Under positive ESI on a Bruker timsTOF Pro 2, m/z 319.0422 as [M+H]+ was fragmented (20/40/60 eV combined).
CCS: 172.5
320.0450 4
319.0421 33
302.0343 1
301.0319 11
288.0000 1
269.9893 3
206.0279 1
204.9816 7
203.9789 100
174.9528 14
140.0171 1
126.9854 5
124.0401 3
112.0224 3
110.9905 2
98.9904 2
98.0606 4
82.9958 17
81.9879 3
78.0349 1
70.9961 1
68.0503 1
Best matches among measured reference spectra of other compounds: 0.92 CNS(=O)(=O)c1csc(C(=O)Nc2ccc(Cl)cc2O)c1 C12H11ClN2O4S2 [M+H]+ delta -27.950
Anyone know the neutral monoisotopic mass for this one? 318.0344
Give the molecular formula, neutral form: C11H14N2O5S2
What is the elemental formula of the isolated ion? C11H15N2O5S2+
Which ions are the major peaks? 301.0319 C11H13N2O4S2+; 203.9789 C6H6NO3S2+; 174.9528 C5H3O3S2+; 98.0606 C5H8NO+; 82.9958 C4H3S+
Which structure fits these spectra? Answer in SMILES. CNS(=O)(=O)c1csc(C(=O)N2CCC(C(=O)O)C2)c1
